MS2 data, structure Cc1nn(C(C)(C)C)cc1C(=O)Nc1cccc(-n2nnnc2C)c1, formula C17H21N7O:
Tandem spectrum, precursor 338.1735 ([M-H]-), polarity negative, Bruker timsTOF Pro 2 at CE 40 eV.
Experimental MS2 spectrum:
81.046 / 0.28 = C4H5N2-
104.038 / 0.08
131.049 / 0.09
131.062 / 0.04 = C8H7N2-
137.109 / 0.10 = C8H13N2-
145.065 / 0.30
146.073 / 0.29 = C8H8N3-
157.041 / 0.03
158.036 / 0.14
172.052 / 1.00
193.052 / 0.04
212.070 / 0.04
236.095 / 0.03
237.066 / 0.05
238.074 / 0.20
239.094 / 0.08
254.105 / 0.21
294.137 / 0.31
295.154 / 0.32
310.168 / 0.05
CCS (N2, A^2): 194.9
